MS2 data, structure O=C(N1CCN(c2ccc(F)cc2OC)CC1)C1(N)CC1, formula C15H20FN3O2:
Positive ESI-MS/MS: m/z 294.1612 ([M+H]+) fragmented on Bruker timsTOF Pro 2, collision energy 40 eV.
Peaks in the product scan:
strong (>30%): 211.125 [C11H16FN2O+] 195.094 [C10H12FN2O+] 179.063 [C9H8FN2O+] 168.083 [C9H11FNO+] 152.051 [C8H7FNO+] 139.045 [C7H6FNO+] 138.036 [C7H5FNO+]
medium (5-30%): 136.056 [C8H7FN+]
